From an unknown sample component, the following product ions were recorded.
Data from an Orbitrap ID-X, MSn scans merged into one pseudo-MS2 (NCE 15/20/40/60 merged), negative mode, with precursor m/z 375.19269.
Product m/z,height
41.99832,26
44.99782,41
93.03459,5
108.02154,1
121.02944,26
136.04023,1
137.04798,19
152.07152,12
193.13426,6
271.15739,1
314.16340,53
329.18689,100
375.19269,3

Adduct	[M+HCOO]-
Formula	C19H26N2O3
Groups	phenol; methoxy; urea; benzene ring
Smiles	COc1ccc(CNC(=O)NC23CC4CC(CC(C4)C2)C3)cc1O
